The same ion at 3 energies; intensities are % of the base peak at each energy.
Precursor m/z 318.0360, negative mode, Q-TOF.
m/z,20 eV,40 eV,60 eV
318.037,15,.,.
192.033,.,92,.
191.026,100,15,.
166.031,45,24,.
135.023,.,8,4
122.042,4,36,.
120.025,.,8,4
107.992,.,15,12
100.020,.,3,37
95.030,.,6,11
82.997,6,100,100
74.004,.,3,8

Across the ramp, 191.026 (C9H4FN2O2-) is the base peak at the low end and 82.997 (C4H3S-) at the high end.
{"adduct": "[M-H]-", "fragments": "191.026 C9H4FN2O2-; 122.042 C7H5FN-; 95.030 C6H4F-; 82.997 C4H3S-", "formula": "C14H10FN3O3S", "smiles": "NC(=O)C(c1ccc(F)cc1)n1nc(-c2cccs2)oc1=O"}
